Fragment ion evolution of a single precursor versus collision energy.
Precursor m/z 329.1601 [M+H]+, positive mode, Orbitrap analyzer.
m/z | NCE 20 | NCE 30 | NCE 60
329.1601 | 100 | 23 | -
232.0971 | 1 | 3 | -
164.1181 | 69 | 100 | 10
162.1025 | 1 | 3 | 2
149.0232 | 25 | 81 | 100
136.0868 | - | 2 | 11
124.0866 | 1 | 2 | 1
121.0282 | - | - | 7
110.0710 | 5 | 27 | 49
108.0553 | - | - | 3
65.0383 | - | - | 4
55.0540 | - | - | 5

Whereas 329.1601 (C17H21N4O3+) is the most intense fragment under gentle conditions, 149.0232 (C8H5O3+) prevails under harsh ones.
FRAGMENTS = 164.1181 C9H14N3+; 149.0232 C8H5O3+; 136.0868 C7H10N3+; 110.0710 C5H8N3+
FORMULA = C17H20N4O3
SMILES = Cc1cc(N2CCC(NC(=O)c3ccc4c(c3)OCO4)CC2)n[nH]1
